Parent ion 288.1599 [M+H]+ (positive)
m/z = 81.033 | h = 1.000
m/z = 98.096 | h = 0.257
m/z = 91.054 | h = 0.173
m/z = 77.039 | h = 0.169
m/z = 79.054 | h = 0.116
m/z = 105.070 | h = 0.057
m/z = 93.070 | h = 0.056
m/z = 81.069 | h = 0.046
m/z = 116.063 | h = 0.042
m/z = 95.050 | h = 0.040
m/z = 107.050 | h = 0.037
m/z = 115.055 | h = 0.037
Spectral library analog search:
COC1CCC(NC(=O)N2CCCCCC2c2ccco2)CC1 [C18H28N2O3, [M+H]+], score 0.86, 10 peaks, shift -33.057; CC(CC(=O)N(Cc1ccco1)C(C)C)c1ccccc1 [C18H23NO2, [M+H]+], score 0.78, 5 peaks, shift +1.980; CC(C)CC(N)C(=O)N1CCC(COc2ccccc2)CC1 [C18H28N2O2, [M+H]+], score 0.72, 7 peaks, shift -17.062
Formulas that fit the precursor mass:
C10H21N7OS (-0.7 ppm), C17H21NO3 (+1.7 ppm), C14H22FNO4 (-2.3 ppm), C12H22ClN5O (+4.7 ppm), C7H22FN7O2S (-4.7 ppm); 15 CHNOPSFCl formulas within 10 ppm
Q: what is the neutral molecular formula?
C17H21NO3
Seeing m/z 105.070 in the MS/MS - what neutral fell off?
C9H13NO3
Which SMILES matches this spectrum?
c1ccc(C2CC(C)CCN2C(=O)CCc2ccco2)o1
What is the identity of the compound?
3-(furan-2-yl)-1-[2-(furan-2-yl)-4-methylpiperidin-1-yl]propan-1-one
MS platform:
Bruker timsTOF Pro 2
CE:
60 eV
Collision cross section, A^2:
165.3
